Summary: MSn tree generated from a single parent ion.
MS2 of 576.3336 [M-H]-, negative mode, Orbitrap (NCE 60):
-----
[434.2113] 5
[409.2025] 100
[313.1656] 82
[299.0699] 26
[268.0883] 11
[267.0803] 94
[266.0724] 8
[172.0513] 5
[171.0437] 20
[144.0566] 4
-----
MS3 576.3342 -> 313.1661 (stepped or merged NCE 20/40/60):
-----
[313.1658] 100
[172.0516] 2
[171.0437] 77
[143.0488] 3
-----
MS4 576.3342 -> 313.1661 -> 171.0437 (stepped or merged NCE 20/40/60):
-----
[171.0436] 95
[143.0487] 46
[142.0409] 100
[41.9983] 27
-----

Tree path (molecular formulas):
C33H43FN5O3- -(C16H22FNO)-> C17H21N4O2-
Formula	C33H44FN5O3
Class	Benzenoids > Benzene and substituted derivatives > Benzoic acids and derivatives
Smiles	CC(C)NC(=O)C1CCC(n2c(NC(=O)c3ccc(F)cc3)nc3ccc(CN4CCC(C(C)(C)O)CC4)cc32)CC1
Name	Belizatinib
